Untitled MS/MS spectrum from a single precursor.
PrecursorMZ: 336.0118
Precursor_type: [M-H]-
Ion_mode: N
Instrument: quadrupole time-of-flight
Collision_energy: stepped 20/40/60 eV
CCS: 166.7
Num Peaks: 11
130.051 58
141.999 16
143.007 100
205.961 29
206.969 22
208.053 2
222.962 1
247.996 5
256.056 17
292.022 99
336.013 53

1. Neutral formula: C12H13ClFNO5S
2. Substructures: carboxylic acid; sulfonamide; benzene ring; morpholine; aryl fluoride; aryl chloride
3. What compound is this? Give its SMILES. O=C(O)C1COCCN1S(=O)(=O)Cc1cc(F)ccc1Cl
